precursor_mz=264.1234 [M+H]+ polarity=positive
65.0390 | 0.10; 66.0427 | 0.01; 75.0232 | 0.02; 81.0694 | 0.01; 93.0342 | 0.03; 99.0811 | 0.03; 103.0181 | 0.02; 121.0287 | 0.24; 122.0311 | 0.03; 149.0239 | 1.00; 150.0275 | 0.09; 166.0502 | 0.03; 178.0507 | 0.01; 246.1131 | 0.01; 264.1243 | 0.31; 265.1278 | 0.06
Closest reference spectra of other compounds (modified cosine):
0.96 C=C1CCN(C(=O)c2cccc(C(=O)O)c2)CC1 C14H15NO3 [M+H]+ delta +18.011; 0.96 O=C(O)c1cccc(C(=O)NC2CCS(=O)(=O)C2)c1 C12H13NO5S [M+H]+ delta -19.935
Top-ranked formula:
C14H17NO4
Determine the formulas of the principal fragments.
166.0502 C8H8NO3+; 149.0239 C8H5O3+; 121.0287 C7H5O2+; 65.0390 C5H5+
What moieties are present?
carboxylic acid; amide; benzene ring
Connectivity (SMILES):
CC1(CNC(=O)c2ccc(C(=O)O)cc2)CCOC1
Instrument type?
Bruker timsTOF Pro 2
Energy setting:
stepped 20/40/60 eV
CCS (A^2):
161.3
